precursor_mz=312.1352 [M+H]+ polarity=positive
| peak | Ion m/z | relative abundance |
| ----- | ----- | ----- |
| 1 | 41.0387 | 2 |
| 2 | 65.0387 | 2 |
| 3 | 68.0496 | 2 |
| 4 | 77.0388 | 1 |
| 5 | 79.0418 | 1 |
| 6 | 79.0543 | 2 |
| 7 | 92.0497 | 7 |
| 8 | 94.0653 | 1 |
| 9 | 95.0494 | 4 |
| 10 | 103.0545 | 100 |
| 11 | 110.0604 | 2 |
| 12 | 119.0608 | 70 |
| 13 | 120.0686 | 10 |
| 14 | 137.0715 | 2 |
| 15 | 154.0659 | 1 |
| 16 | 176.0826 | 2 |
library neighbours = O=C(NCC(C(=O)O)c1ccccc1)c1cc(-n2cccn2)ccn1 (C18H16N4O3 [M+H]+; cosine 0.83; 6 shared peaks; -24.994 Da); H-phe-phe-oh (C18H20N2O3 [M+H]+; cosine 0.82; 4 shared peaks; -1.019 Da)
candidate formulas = C16H22ClNO3 (-2.9 ppm), C17H17N3O3 (+3.0 ppm), C15H19F2N3S (+3.7 ppm), C11H19F2N3O5 (-4.4 ppm), C8H22N7O2PS (-4.5 ppm); 17 CHNOPSFCl formulas within 5 ppm
formula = C17H17N3O3
fragments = 120.0686 C7H8N2+; 119.0608 C7H7N2+; 103.0545 C8H7+
groups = carboxylic acid; amide; benzene ring; pyrimidine
smiles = O=C(NCC(C(=O)O)c1ccccc1)c1ccnc(C2CC2)n1
instrument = Orbitrap ID-X
collision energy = NCE 60
